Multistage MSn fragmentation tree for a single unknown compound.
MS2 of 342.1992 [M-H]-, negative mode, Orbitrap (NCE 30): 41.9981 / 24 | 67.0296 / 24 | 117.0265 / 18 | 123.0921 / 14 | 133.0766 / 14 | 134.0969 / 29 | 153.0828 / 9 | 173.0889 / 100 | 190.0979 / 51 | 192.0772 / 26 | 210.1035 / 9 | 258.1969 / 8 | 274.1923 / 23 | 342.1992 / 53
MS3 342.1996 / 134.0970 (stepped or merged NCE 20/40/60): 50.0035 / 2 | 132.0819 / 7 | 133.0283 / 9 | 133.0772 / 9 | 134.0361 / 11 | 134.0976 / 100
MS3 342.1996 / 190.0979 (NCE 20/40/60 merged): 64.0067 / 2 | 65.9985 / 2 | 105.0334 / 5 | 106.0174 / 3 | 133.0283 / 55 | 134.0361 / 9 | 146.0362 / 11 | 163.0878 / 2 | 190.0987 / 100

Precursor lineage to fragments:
C17H26F2N3O2-, minus C8H14F2N2O2 gives C9H12N-
C17H26F2N3O2-, minus C7H14F2O gives C10H12N3O-
1. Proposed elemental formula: C17H27F2N3O2
2. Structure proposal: CC(C)Cn1ncc(C(=O)NCC2(O)CCCCCC2)c1C(F)F
